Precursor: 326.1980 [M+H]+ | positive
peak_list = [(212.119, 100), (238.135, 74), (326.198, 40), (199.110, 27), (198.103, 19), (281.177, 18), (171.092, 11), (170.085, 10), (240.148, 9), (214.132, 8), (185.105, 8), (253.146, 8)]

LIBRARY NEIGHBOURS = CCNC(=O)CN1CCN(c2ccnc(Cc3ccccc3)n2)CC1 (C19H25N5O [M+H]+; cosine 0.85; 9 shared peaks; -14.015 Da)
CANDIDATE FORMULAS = C18H23N5O (+1.4 ppm), C10H27N7O3S (+3.4 ppm), C17H27NO5 (+5.5 ppm), C12H28ClN5O3 (+8.2 ppm), C15H33ClNO2P (-9.3 ppm); 22 CHNOPSFCl formulas within 10 ppm
FORMULA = C18H23N5O
PRECURSOR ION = C18H24N5O+
GROUPS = amide, tertiary amine, benzene ring, piperazine, pyrimidine
NAME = 2-[4-(2-benzylpyrimidin-4-yl)piperazin-1-yl]propanamide
SMILES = n1ccc(N2CCN(C(C)C(N)=O)CC2)nc1Cc1ccccc1
INSTRUMENT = Bruker timsTOF Pro 2
COLLISION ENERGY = 40 eV
CCS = 185.6
